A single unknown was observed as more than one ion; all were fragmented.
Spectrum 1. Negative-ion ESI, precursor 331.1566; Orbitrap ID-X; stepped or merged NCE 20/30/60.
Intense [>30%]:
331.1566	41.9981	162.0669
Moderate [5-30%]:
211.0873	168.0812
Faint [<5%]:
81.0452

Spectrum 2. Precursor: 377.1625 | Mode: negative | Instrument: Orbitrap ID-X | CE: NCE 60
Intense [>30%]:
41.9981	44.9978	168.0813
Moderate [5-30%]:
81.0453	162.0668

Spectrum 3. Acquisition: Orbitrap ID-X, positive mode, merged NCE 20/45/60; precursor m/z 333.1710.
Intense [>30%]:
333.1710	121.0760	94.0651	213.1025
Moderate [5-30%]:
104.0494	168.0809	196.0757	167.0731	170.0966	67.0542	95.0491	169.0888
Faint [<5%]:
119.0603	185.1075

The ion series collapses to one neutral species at 332.1639 from 331.1566 as [M-H]-; 332.1643 from 377.1625 as [M+HCOO]-; 332.1637 from 333.1710 as [M+H]+.
Proposed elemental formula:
C20H20N4O
Q: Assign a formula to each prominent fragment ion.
from the [M-H]- precursor, 211.0873 C13H11N2O-; 168.0812 C12H10N-; 162.0669 C8H8N3O-; 81.0452 C4H5N2-; 41.9981 CNO-
Predicted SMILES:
O=C(NC1CCc2nc[nH]c2C1)c1cc(C2CC2)nc2ccccc12
